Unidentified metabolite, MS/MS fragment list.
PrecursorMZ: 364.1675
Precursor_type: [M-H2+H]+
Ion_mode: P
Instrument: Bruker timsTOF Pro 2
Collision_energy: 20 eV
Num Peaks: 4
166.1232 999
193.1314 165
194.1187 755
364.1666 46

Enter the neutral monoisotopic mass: 365.1773. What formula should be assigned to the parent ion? C18H26N3O3S+. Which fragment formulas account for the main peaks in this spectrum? 194.1187 C11H16NO2+, 166.1232 C10H16NO+. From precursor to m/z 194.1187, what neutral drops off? C7H10N2OS. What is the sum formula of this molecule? C18H27N3O3S. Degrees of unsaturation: 7. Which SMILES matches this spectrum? CC(C)CC(C(=O)N1CCOC(c2nccs2)C1)N1CCCCC1=O.
